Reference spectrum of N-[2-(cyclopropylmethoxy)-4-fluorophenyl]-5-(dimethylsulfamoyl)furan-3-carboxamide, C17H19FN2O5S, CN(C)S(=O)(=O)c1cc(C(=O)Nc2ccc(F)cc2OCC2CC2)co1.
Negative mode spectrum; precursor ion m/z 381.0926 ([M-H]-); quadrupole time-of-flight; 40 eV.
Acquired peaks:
Minor, 0-5%:
325.0154	191.0352	143.0752
Moderate, 5-30%:
325.0324 [C13H10FN2O5S-]	217.0163	201.0267	190.0251	67.0163	63.9625 [O2S-]
Major, 30-100%:
309.0311	174.0221 [C6H8NO3S-]	152.0146	108.0123 [C2H6NO2S-]
Ion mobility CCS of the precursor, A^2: 195.8
